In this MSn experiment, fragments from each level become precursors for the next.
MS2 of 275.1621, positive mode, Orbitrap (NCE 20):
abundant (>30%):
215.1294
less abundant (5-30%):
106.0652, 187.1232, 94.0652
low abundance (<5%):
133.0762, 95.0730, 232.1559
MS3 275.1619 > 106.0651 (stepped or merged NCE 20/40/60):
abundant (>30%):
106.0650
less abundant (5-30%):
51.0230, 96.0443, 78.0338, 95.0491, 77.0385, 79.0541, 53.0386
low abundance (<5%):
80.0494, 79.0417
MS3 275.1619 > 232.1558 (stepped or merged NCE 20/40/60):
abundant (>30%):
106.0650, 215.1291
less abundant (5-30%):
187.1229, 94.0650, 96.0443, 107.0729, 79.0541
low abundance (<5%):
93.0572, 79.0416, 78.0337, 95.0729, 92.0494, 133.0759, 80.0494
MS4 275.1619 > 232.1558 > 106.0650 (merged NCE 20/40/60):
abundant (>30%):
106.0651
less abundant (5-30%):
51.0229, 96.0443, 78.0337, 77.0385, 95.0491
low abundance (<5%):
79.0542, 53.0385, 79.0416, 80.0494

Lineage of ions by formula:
C13H19N6O+ -(C6H11N5O)-> C7H8N+
C13H19N6O+ -(CHNO)-> C12H18N5+ -(C5H10N4)-> C7H8N+
ADDUCT	[M+H]+
FORMULA	C13H18N6O
SMILES	O=C(N)NC(C)(C)c1cn(CCc2cccnc2)nn1
